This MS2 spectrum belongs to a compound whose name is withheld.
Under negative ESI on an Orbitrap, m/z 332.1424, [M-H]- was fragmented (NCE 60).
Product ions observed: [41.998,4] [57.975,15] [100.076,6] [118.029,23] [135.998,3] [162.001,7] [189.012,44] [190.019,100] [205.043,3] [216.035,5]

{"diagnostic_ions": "41.998 = cyanate", "formula": "C17H23N3O2S", "smiles": "COc1ccc(-c2cnc(SCCNC(=O)C(C)(C)C)[nH]2)cc1"}
